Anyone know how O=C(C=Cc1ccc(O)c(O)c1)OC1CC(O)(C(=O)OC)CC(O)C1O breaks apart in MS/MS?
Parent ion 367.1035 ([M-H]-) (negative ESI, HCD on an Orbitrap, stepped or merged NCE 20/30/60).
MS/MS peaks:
```text
85.0293;16 = C4H5O2-
93.0344;3 = C6H5O-
127.0399;2 = C6H7O3-
133.0295;32 = C8H5O2-
135.0447;5 = C8H7O2-
161.0238;100 = C9H5O3-
173.0448;2 = C7H9O5-
367.1023;53 = C17H19O9-
```
